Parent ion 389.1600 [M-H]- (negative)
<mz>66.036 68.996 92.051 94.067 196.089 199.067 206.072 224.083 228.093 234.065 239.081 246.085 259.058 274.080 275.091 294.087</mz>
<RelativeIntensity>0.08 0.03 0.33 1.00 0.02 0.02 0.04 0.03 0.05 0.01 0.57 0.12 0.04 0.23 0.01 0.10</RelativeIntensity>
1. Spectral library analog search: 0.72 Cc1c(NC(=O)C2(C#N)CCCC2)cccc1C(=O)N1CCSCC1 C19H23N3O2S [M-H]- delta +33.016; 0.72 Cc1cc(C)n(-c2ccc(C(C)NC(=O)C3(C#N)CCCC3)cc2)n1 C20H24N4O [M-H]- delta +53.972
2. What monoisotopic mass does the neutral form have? 390.1667
3. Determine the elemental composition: C20H21F3N4O
4. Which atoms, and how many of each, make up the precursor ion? C20H20F3N4O-
5. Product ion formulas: 294.087 C14H11F3N3O-; 274.080 C14H10F2N3O-; 246.085 C13H10F2N3-; 239.081 C12H10F3N2-; 228.093 C13H11FN3-; 206.072 C13H8N3-; 94.067 C6H8N-; 92.051 C6H6N-
6. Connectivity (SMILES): Cc1cc(C)n(-c2ccc(CNC(=O)C3(C#N)CCCC3)c(C(F)(F)F)c2)n1
7. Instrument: Bruker timsTOF Pro 2
8. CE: 40 eV
9. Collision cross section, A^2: 201.3
